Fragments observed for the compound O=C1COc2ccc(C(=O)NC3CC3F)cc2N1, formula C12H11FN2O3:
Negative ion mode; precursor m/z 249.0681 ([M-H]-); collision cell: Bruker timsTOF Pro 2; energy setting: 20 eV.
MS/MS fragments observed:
-----
(249.065, 9)
(229.062, 100) <C12H9N2O3->
(201.066, 69) <C11H9N2O2->
(200.052, 5)
(187.047, 7)
(186.058, 11)
(186.056, 4) <C11H8NO2->
(158.061, 11) <C10H8NO->
-----
CCS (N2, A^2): 158.4
